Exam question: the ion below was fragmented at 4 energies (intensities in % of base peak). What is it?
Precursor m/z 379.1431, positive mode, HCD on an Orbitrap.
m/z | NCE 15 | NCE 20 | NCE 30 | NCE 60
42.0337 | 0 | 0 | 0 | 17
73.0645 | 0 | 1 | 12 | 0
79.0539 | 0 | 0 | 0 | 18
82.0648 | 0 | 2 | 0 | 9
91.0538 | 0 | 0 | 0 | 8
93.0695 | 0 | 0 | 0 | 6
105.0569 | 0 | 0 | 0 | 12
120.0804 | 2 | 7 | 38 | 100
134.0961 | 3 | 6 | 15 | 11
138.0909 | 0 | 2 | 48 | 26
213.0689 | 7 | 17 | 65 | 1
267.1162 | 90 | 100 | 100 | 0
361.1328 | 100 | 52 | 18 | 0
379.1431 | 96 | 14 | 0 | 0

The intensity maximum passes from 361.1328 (C17H21N4O3S+) at low energy to 120.0804 (C8H10N+) at high energy.
{"adduct": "[M+H]+", "fragments": "361.1328 C17H21N4O3S+, 267.1162 C13H19N2O2S+, 213.0689 C9H13N2O2S+, 120.0804 C8H10N+, 105.0569 C7H7N+, 79.0539 C6H7+, 42.0337 C2H4N+", "formula": "C17H22N4O4S", "smiles": "CN(C)c1cccc(S(=O)(=O)N2CCCC(n3cc(C(=O)O)cn3)C2)c1"}
